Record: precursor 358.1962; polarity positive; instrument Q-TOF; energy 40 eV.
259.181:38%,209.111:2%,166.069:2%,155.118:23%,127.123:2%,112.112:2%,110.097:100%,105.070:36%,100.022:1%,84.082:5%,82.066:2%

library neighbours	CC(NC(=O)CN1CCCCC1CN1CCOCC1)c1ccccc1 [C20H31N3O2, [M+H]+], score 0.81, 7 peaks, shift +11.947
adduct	[M+H]+
candidate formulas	C20H27N3OS (+4.0 ppm), C16H33ClFNO2S (-4.3 ppm), C12H23N9O4 (+4.5 ppm), C17H23N7O2 (-6.7 ppm); 45 CHNOPSFCl formulas within 10 ppm
formula	C20H27N3OS
smiles	CC(NC(=O)C(C)N1CCCCC1c1nc(C)cs1)c1ccccc1
